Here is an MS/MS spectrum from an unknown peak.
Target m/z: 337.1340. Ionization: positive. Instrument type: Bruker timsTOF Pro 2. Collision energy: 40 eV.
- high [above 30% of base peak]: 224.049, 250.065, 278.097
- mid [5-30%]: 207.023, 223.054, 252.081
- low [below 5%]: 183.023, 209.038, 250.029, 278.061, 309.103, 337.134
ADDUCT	[M+H]+
FORMULA	C15H20N4O3S
SMILES	CCOC(=O)c1sc2nc(C)nc(NC(C)CC(N)=O)c2c1C
